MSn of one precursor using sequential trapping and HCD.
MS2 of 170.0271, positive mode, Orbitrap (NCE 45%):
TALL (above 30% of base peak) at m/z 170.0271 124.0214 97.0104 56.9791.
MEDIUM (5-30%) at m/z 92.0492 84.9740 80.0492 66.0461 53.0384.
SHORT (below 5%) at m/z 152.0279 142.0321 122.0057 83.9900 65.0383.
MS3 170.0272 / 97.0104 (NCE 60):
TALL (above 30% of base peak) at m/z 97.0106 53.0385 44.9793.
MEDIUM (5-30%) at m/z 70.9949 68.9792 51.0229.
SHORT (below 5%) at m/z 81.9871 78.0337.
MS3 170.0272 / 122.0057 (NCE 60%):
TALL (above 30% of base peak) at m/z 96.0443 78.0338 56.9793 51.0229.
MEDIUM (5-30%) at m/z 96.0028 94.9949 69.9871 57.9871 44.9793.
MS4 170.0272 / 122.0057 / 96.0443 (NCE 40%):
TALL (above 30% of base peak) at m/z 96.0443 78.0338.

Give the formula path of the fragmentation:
C7H8NO2S+, minus CH4O2 gives C6H4NS+
ADDUCT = [M+H]+
FORMULA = C7H7NO2S
SMILES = O=C(O)c1csc(C2CC2)n1
